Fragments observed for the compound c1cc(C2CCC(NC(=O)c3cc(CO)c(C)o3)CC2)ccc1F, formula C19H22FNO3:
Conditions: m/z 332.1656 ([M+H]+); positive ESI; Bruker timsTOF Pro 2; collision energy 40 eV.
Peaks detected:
109.046 ... 48 / 139.039 ... 100 / 156.066 ... 9
Collision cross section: 284.4
